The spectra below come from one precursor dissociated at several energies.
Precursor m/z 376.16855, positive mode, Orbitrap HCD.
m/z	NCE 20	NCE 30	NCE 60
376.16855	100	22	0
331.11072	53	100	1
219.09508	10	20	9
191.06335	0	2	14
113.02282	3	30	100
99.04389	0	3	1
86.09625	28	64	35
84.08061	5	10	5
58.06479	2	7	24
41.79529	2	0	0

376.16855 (C19H26N3O3S+) is most intense at low collision energy but is overtaken by 113.02282 (C5H5O3+) at high collision energy.
adduct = [M+H]+
fragments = 331.11072 C17H19N2O3S+, 219.09508 C12H15N2S+, 191.06335 C10H11N2S+, 113.02282 C5H5O3+, 86.09625 C5H12N+, 58.06479 C3H8N+
formula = C19H25N3O3S
smiles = Cc1cc(C)c2nc(N(CCCN(C)C)C(=O)C3=COCCO3)sc2c1
